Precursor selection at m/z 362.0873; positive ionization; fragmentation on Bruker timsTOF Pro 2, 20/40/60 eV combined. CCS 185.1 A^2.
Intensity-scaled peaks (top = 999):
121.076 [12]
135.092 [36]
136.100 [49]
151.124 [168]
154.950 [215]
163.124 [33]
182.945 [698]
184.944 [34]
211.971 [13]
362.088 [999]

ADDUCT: [M+H]+
NEUTRAL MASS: 361.0790
PRECURSOR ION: C17H21BrN3O+
FRAGMENTS: 182.945 C7H4BrO+; 154.950 C6H4Br+; 151.124 C9H15N2+
FORMULA: C17H20BrN3O
RDBE: 9
GROUPS: amide, benzene ring, imidazole, aryl bromide
SMILES: CC(C)c1nc2c(n1C)CCN(C(=O)c1ccc(Br)cc1)C2
